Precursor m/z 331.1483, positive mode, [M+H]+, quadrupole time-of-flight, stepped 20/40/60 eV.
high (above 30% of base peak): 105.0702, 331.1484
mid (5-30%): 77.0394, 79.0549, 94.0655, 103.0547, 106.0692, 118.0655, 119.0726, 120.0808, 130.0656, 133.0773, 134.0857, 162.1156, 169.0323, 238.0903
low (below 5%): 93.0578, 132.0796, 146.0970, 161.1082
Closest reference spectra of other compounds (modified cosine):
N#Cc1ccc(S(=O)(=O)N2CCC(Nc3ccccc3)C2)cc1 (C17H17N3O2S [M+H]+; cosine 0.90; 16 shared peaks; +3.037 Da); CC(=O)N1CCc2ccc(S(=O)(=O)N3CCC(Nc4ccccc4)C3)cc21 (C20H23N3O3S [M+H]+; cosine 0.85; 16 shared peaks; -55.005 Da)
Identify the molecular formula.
C18H22N2O2S
Any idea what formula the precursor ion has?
C18H23N2O2S+
Assign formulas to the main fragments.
238.0903 C12H16NO2S+, 169.0323 C8H9O2S+, 105.0702 C8H9+
Key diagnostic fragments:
77.0394 = phenyl
Suggested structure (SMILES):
Cc1ccc(S(=O)(=O)N2CCC(Nc3ccccc3)C2)cc1C
Name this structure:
1-(3,4-dimethylbenzenesulfonyl)-N-phenylpyrrolidin-3-amine
